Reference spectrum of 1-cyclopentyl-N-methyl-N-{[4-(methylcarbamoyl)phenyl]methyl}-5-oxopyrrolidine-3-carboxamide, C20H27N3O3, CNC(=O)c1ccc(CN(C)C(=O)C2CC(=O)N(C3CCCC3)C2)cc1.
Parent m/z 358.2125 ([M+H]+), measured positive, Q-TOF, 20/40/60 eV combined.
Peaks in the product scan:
96.081   2 <C6H10N+>
98.097   36 <C6H12N+>
119.074   7 <C8H9N+>
120.082   29 <C8H10N+>
147.069   3 <C9H9NO+>
148.076   29 <C9H10NO+>
188.072   3 <C11H10NO2+>
202.087   3 <C12H12NO2+>
209.129   2 <C11H17N2O2+>
214.087   5 <C13H12NO2+>
230.082   7 <C13H12NO3+>
242.083   2 <C14H12NO3+>
259.109   34 <C14H15N2O3+>
261.124   31 <C14H17N2O3+>
277.119   2
290.150   19 <C15H20N3O3+>
327.172   21 <C19H23N2O3+>
340.203   4 <C20H26N3O2+>
358.213   100 <C20H28N3O3+>
